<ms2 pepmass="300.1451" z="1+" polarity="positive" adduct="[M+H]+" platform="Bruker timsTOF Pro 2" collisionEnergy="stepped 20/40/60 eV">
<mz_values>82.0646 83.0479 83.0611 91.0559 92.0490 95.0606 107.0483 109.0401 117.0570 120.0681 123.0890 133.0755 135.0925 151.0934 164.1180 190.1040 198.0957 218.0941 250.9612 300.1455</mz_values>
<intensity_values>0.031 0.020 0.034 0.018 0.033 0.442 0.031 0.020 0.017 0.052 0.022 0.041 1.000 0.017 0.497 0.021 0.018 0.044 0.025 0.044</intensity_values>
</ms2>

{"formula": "C15H17N5O2", "smiles": "Cn1cc(C2CCCN2Cc2nc(-c3ccoc3)no2)cn1"}
